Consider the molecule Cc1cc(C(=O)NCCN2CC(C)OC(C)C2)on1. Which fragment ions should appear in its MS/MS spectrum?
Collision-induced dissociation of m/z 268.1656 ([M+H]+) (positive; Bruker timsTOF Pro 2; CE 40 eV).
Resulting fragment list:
72.044 31 C3H6NO+
82.029 100 C4H4NO+
84.081 3 C5H10N+
98.096 11 C6H12N+
110.024 54 C5H4NO2+
116.107 5 C6H14NO+
142.123 6 C8H16NO+
153.066 88 C7H9N2O2+
